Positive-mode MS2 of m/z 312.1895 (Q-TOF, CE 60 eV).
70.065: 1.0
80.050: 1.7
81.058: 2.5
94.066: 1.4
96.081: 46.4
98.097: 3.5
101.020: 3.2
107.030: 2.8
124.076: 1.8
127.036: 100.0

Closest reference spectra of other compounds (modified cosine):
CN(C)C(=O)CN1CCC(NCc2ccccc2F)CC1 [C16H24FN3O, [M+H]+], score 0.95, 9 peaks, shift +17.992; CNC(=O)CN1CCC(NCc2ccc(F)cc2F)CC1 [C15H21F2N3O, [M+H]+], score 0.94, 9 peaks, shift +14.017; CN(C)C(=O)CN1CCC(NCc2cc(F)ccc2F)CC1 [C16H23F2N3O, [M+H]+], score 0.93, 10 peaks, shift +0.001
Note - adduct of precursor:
[M+H]+
What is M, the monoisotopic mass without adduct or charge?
311.1809
Provide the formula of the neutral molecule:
C16H23F2N3O
Determine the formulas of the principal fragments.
127.036 C7H5F2+, 98.097 C6H12N+, 96.081 C6H10N+
Which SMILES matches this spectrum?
CN(C)C(=O)CN1CCC(NCc2ccc(F)cc2F)CC1
Known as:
2-(4-{[(2,4-difluorophenyl)methyl]amino}piperidin-1-yl)-N,N-dimethylacetamide
